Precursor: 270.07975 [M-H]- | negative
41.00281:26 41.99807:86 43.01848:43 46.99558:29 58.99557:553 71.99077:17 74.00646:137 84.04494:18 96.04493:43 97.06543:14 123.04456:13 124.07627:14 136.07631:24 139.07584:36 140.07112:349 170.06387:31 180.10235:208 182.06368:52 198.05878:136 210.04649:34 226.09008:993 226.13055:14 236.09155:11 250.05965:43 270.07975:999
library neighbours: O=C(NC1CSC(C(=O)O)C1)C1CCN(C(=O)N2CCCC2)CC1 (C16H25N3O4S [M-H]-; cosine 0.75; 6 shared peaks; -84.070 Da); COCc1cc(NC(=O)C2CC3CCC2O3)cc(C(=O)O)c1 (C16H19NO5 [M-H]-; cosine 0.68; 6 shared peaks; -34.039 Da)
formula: C12H17NO4S
precursor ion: C12H16NO4S-
smiles: O=C(O)C1CC(NC(=O)C2CC3CCC2O3)CS1
instrument: Orbitrap ID-X
collision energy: merged NCE 20/30/60
